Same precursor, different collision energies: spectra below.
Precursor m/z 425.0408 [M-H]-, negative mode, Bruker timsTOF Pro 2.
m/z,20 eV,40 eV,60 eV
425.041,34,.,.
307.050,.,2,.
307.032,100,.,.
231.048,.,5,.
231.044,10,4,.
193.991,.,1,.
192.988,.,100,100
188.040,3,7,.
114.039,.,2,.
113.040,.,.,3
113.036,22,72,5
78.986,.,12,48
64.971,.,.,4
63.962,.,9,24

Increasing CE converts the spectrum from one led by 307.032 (C14H12ClN2O2S-) to one led by 192.988 (C10H6ClS-).
1. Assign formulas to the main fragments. 307.032 C14H12ClN2O2S-, 231.044 C8H11N2O4S-, 192.988 C10H6ClS-, 113.036 C4H5N2O2-, 78.986 CH3O2S-, 63.962 O2S-
2. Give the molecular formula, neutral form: C18H19ClN2O4S2
3. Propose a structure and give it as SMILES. O=C(CCNC(=O)c1ccc(-c2ccc(Cl)cc2)s1)NC1CCS(=O)(=O)C1
4. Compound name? 3-{[5-(4-chlorophenyl)thiophen-2-yl]formamido}-N-(1,1-dioxo-1lambda6-thiolan-3-yl)propanamide
